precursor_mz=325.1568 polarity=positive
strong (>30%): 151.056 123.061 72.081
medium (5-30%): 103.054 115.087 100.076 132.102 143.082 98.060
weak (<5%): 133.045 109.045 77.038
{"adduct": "[M+H]+", "formula": "C16H21FN2O4", "fragments": "151.056 C9H8FO+; 143.082 C6H11N2O2+; 132.102 C6H14NO2+; 123.061 C8H8F+; 115.087 C5H11N2O+; 103.054 C8H7+; 100.076 C5H10NO+; 72.081 C4H10N+", "smiles": "COC(=O)C(C)(C)CNC(=O)NC1CCOc2ccc(F)cc21", "instrument": "Bruker timsTOF Pro 2", "collision_energy": "40 eV", "ccs": "171.0"}
